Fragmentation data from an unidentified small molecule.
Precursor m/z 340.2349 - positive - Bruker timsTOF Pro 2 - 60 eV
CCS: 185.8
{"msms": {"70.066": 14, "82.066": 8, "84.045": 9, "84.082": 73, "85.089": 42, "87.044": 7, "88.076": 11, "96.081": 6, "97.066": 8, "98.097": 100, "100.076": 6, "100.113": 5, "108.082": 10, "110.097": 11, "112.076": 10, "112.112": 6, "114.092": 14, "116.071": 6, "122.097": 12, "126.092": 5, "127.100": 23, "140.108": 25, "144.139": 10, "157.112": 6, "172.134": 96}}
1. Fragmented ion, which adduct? [M+H]+
2. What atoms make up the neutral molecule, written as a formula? C16H29N5O3
3. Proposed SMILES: COCC1CN(Cc2nnnn2CC2CCOCC2)CC(C)(C)O1
